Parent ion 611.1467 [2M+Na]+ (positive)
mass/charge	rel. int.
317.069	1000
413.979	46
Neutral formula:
C12H14N4O3S
Instrument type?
Bruker timsTOF Pro 2
CE:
40 eV
CCS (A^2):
278.5
